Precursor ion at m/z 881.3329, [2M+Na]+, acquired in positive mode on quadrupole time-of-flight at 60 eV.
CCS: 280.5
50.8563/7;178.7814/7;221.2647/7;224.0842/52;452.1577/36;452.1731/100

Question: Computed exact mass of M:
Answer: 429.1722
Question: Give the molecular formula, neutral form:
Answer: C22H27N3O4S
Question: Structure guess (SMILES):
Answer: COc1cc(C)c(C(C)C)cc1S(=O)(=O)Nc1c(C)n(C)n(-c2ccccc2)c1=O
